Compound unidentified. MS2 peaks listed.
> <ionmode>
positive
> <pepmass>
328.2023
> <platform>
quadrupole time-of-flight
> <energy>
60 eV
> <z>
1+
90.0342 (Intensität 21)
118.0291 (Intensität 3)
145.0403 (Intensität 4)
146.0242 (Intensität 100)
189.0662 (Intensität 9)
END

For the [M+H]+ case the neutral comes to 328.2023 - 1.0073 = 327.1950 Da.
Formula: C19H25N3O2, +1.1 ppm, RDBE 9 (one of 27 candidates at 10 ppm).
What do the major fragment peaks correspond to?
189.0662 C10H9N2O2+, loss of C9H17N
145.0403 C8H5N2O+, loss of C11H21NO
Possible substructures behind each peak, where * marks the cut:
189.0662 *c1nc2ccccc2c(=O)n1CCO
145.0403 *c1nc2ccccc2c(=O)n1*
On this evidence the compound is 2-(decahydroisoquinolin-2-yl)-3-(2-hydroxyethyl)-3,4-dihydroquinazolin-4-one (C19H25N3O2), SMILES O=c1c2ccccc2nc(N2CCC3CCCCC3C2)n1CCO.
Mirror-image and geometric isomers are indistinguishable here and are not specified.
